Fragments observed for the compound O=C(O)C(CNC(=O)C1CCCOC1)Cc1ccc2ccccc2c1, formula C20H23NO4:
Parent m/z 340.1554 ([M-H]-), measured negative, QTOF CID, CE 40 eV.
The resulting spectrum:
m/z|relative abundance
98.061|23
128.071|100
155.086|6
167.087|4
184.113|4
228.103|2
CCS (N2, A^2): 191.2
